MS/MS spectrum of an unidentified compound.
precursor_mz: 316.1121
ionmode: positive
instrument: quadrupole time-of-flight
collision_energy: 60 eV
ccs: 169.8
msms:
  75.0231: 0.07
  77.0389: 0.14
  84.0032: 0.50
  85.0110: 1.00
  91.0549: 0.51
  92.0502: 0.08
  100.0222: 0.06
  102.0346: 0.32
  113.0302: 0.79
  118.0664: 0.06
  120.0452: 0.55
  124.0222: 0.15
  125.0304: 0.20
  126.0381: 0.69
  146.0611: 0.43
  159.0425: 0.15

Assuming [M+H]+, subtracting the adduct gives 316.1121 - 1.0073 = 315.1048 Da for the neutral.
48 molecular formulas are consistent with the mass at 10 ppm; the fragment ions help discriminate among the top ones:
C9H17N9S2 0.0 ppm, 97%
C13H18FN3O3S -1.5 ppm, 100%
C16H17N3O2S +2.1 ppm, 100%
C13H15F2N3O4 +5.6 ppm, 100%
C9H14FN9OS +7.0 ppm, 100%
Coverage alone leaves C16H17N3O2S and C13H15F2N3O4 tied. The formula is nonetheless C16H17N3O2S (+2.1 ppm, RDBE 10).
Fragment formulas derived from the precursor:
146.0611 C9H8NO+, loss of C7H10N2OS
126.0381 C6H8NS+, loss of C10H10N2O2
125.0304 C6H7NS+, loss of C10H11N2O2
124.0222 C6H6NS+, loss of C10H12N2O2
120.0452 C7H6NO+, loss of C9H12N2OS
113.0302 C5H7NS+, loss of C11H11N2O2
102.0346 C7H4N+, loss of C9H14N2O2S
91.0549 C7H7+, loss of C9H11N3O2S
77.0389 C6H5+, loss of C10H13N3O2S; phenyl
Structural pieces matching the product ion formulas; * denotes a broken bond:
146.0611 *C(C)Oc1ccccc1C#N
126.0381 *CCc1csc(C)n1
125.0304 *CCc1csc(C)n1
124.0222 *CCc1csc(C)n1
The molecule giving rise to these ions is Cc1nc(CCNC(=O)C(C)Oc2ccccc2C#N)cs1 (C16H17N3O2S).
